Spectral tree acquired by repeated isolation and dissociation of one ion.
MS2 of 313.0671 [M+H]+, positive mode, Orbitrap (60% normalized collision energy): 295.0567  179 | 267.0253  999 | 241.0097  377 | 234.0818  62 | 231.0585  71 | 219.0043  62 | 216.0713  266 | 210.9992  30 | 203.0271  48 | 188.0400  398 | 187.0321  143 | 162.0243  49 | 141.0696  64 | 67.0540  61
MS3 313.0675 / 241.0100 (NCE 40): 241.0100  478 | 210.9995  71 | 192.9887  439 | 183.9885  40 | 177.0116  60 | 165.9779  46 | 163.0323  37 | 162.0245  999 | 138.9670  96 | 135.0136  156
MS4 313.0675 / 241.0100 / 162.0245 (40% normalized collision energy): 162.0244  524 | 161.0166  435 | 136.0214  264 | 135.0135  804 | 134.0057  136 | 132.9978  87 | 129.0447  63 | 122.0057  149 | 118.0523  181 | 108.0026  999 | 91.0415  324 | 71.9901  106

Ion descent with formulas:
C13H17N2O3S2+, minus C4H8O gives C9H9N2O2S2+, minus CH3O2S gives C8H6N2S+
Question: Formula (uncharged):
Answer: C13H16N2O3S2
Question: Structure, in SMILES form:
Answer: C1C(O)CCCN1c1nc2c(S(C)(=O)=O)cccc2s1
